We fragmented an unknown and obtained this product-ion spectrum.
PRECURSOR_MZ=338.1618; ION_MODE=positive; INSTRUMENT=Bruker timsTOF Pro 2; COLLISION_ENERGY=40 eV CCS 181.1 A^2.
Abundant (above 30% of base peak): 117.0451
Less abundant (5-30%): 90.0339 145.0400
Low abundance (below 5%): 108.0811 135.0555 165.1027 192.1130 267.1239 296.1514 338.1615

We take [M+H]+, so the intact neutral weighs 338.1618 - 1.0073 = 337.1545 Da.
Taking C18H19N5O2 from the 38 candidates at 10 ppm (+1.9 ppm error, RDBE 12).
Fragments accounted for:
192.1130 C10H14N3O+, loss of C8H6N2O
165.1027 C9H13N2O+, loss of C9H7N3O
145.0400 C8H5N2O+, loss of C10H15N3O
117.0451 C7H5N2+, loss of C11H15N3O2
108.0811 C7H10N+, loss of C11H10N4O2
90.0339 C6H4N+, loss of C12H16N4O2
Assign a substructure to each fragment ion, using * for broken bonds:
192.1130 *N1CC2CCCC2(c2nnc(C)o2)C1
145.0400 *C(=O)c1ncc(C#N)cc1C
117.0451 *c1ncc(C#N)cc1C
108.0811 *N1CC2CCCC2(*)C1
Taken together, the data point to C1N(C(=O)c2ncc(C#N)cc2C)CC2CCCC12c1nnc(C)o1 (C18H19N5O2).
